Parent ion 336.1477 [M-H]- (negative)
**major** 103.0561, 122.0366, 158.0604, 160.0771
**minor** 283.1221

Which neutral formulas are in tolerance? C12H25Cl2N7 (+0.4 ppm), C18H19N5O2 (+3.3 ppm), C13H20ClN9 (+5.8 ppm), C23H19N3 (-8.7 ppm); 35 CHNOPSFCl formulas within 10 ppm. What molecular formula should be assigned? C18H19N5O2. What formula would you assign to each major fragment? 160.0771 C10H10NO-; 122.0366 C5H4N3O-; 103.0561 C8H7-. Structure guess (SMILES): Cc1cc(NC(=O)C2CN(C)C(=O)c3ccccc32)nn1CCC#N. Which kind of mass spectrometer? Bruker timsTOF Pro 2. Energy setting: 40 eV. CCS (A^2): 201.1.
